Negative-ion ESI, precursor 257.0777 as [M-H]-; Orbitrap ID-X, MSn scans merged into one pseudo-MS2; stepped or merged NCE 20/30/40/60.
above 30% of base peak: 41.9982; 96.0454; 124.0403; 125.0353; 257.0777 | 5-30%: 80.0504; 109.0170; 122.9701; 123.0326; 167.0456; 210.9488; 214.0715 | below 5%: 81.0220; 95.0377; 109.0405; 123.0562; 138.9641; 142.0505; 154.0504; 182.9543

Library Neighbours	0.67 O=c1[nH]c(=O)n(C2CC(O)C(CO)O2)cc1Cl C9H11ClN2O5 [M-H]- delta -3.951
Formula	C10H14N2O6
Fragments	125.0353 C5H5N2O2-; 124.0403 C6H6NO2-; 41.9982 CNO-
Neutral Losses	C5H8O4 (an anhydropentose) to 125.0353
Diagnostic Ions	41.9982 = cyanate
Class	Nucleosides, nucleotides, and analogues / Pyrimidine nucleosides
Smiles	Cc1cn(C2OC(CO)C(O)C2O)c(=O)[nH]c1=O
Name	5-Methyluridine
